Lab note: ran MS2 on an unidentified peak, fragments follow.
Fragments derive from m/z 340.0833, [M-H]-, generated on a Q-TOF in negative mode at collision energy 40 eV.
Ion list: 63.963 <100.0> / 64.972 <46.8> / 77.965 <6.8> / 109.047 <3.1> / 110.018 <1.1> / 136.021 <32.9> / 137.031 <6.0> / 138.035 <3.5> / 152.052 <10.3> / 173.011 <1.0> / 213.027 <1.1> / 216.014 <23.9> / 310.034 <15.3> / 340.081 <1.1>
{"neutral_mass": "341.0897", "precursor_ion": "C16H16F2NO3S-", "fragments": "310.034 C14H10F2NO3S-, 216.014 C8H7FNO3S-, 152.052 C8H7FNO-, 64.972 HO2S-, 63.963 O2S-", "formula": "C16H17F2NO3S", "rdbe": "8", "groups": "methoxy; sulfonamide; benzene ring; aryl fluoride", "smiles": "S(=O)(=O)(Cc1ccc(F)cc1)NC(C)c1ccc(OC)c(F)c1"}
